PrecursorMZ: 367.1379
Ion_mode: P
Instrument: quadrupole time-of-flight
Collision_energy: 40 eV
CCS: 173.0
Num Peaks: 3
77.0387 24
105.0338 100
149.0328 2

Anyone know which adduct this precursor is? [M+H]+
Exact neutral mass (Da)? 366.1304
Provide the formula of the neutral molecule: C17H17F3N4O2
Q: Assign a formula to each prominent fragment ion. 105.0338 C7H5O+, 77.0387 C6H5+
Which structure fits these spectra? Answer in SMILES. O=C(Cn1ccc(C(F)(F)F)n1)N1CCN(C(=O)c2ccccc2)CC1
